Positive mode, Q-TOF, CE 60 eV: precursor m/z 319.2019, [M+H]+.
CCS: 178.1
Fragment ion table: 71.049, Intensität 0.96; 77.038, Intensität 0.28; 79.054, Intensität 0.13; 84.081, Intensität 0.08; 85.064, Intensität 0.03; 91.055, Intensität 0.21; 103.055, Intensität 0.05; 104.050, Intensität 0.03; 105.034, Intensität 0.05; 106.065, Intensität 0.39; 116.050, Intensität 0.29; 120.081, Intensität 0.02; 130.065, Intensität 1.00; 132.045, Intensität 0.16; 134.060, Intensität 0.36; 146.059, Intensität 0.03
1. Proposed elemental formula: C18H26N2O3
2. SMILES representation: O=C(c1ccccc1NCCC1CCCO1)N1CCCC1CO
